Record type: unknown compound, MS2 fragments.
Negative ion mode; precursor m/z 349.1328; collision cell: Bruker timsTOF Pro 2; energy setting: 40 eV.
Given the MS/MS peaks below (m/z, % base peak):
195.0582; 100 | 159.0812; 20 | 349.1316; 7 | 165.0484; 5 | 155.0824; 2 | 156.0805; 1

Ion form [M-H]-; neutral M computed as 349.1328 + 1.0073 = 350.1401.
Mass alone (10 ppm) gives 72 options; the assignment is C18H23ClN2O3, error +1.0 ppm, RDBE 8.
Candidate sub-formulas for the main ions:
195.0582 C11H12ClO-, loss of C7H10N2O2
165.0484 C10H10Cl-, loss of C8H12N2O3
159.0812 C11H11O-, loss of C7H11ClN2O2
These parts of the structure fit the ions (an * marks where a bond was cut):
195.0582 *C1(c2cccc(Cl)c2)CCOCC1
159.0812 *c1cccc(C2(*)CCOCC2)c1
Identified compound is N-{[4-(3-chlorophenyl)oxan-4-yl]methyl}-1-methyl-5-oxopyrrolidine-2-carboxamide; C18H23ClN2O3; CN1C(=O)CCC1C(=O)NCC1(c2cccc(Cl)c2)CCOCC1
